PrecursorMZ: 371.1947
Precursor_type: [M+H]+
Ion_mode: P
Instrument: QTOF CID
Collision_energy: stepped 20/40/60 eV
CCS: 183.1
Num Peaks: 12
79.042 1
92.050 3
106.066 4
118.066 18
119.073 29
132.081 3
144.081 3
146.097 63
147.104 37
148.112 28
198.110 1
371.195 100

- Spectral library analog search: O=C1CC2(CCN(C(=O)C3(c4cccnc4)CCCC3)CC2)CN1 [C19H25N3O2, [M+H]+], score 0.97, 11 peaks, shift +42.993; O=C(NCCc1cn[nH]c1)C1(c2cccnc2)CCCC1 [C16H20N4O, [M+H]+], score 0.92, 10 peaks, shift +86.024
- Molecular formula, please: C19H25F3N2O2
- Peak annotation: 147.104 C10H13N+, 146.097 C10H12N+, 119.073 C8H9N+
- Which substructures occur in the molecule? amide; alcohol; pyridine; piperidine; trifluoromethyl
- Please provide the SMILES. C1CCCC1(C(=O)N1CCC(C(C)(O)C(F)(F)F)CC1)c1cccnc1
